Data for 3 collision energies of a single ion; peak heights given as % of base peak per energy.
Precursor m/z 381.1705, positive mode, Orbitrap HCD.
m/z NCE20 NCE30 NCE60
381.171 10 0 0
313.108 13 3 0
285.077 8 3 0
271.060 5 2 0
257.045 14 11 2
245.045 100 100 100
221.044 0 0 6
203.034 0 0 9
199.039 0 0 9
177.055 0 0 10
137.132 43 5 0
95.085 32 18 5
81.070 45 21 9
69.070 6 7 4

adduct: [M+H]+
formula: C23H24O5
class: Organoheterocyclic compounds > Benzopyrans > 1-benzopyrans
smiles: CC(C)=CCCC(C)=CCOc1ccc2oc3cc(O)cc(O)c3c(=O)c2c1
name: 7-[(2E)-3,7-dimethylocta-2,6-dienoxy]-1,3-dihydroxyxanthen-9-one
main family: Hypericaceae
